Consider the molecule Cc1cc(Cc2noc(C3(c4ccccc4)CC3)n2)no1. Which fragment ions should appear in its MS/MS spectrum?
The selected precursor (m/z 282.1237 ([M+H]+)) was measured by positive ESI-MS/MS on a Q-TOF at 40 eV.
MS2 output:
strong (>30%): 117.070 [C9H9+] 115.055 [C9H7+]
medium (5-30%): 91.055 [C7H7+]
weak (<5%): 110.071
CCS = 163.2
